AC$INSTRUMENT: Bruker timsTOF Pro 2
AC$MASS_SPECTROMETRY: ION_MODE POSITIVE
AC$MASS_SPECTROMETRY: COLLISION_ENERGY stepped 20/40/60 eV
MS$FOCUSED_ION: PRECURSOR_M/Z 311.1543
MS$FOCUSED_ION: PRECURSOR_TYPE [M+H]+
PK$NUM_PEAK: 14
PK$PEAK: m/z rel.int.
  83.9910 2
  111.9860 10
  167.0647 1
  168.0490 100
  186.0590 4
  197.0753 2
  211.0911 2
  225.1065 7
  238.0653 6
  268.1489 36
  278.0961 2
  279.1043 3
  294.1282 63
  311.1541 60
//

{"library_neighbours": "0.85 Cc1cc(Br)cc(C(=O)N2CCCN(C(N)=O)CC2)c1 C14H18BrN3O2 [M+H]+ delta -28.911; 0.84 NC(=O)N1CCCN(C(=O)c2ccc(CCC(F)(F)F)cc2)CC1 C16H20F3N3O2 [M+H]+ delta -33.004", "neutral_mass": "310.1463", "formula": "C14H22N4O2S", "precursor_ion": "C14H23N4O2S+", "fragments": "294.1282 C14H20N3O2S+, 268.1489 C13H22N3OS+, 225.1065 C11H17N2OS+, 168.0490 C8H10NOS+, 111.9860 C4H2NOS+", "smiles": "CC(C)(C)c1nc(C(=O)N2CCCN(C(N)=O)CC2)cs1"}
